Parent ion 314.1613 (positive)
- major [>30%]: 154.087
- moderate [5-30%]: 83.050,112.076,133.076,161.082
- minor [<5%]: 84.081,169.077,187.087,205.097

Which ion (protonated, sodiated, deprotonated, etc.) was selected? [M+H]+. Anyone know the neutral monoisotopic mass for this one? 313.1539. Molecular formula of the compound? C16H19N5O2. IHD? 10. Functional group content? amide, benzene ring. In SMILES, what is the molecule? O=C(CCNC(=O)C1CCC1)Nc1ccccc1-n1ccnn1. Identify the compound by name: 3-(cyclobutylformamido)-N-[2-(1H-1,2,3-triazol-1-yl)phenyl]propanamide. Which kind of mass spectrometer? Bruker timsTOF Pro 2. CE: 20 eV. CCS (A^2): 170.8.
